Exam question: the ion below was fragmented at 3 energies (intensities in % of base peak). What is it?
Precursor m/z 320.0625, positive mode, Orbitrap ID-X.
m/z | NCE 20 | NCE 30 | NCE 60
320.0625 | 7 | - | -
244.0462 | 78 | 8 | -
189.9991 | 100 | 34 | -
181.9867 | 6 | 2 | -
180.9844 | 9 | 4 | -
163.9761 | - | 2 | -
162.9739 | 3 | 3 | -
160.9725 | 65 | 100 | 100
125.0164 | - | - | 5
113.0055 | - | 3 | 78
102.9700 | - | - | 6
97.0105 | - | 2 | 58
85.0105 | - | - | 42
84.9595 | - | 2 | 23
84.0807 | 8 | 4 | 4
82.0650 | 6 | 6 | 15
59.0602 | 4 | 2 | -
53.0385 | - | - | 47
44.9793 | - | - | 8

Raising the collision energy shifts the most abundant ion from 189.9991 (C6H8NO2S2+) to 160.9725 (C5H5O2S2+).
adduct: [M+H]+
fragments: 244.0462 C10H14NO2S2+, 189.9991 C6H8NO2S2+, 160.9725 C5H5O2S2+, 97.0105 C5H5S+, 85.0105 C4H5S+, 82.0650 C5H8N+, 53.0385 C4H5+
formula: C12H17NO5S2
smiles: Cc1ccsc1S(=O)(=O)N1CCC(OCC(=O)O)CC1
